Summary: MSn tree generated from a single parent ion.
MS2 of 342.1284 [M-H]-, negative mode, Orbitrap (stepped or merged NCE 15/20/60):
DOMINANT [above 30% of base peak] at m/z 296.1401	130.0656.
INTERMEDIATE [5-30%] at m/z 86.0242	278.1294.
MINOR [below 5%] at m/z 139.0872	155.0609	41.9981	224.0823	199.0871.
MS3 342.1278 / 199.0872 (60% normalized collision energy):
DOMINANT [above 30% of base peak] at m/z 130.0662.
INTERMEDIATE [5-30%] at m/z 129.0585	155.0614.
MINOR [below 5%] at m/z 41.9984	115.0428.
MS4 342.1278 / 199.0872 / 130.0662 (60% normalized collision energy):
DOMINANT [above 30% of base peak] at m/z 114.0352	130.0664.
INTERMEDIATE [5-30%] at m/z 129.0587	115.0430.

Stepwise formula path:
C18H20N3O2S-, minus C6H9NOS gives C12H11N2O-, minus C3H3NO gives C9H8N-
formula	C18H21N3O2S
smiles	Cc1cccc2cc(C(=O)N3CSCC3C(=O)NCC3CC3)[nH]c12
